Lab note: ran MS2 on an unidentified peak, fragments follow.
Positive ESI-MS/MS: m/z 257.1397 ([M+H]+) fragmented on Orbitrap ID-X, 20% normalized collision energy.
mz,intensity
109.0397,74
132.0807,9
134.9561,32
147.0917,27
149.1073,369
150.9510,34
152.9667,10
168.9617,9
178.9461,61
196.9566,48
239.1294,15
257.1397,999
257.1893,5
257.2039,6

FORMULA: C14H16N4O
SMILES: Cc1[nH]ncc1C(=O)N1CCCC1c1cccnc1
